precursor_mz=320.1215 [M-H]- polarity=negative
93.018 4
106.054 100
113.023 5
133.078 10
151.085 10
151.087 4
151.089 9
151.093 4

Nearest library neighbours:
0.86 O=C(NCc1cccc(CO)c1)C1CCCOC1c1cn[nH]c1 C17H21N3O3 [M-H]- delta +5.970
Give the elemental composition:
C16H17F2N3O2
Peak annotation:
151.087 C8H11N2O-, 106.054 C6H6N2-
Structure, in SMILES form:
c1c(F)ccc(F)c1CNC(=O)C1CCCOC1c1cn[nH]c1
Which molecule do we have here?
(2R,3R)-N-[(2,5-difluorophenyl)methyl]-2-(1H-pyrazol-4-yl)oxane-3-carboxamide
Instrument:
Bruker timsTOF Pro 2
Collision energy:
60 eV
Collision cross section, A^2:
174.0
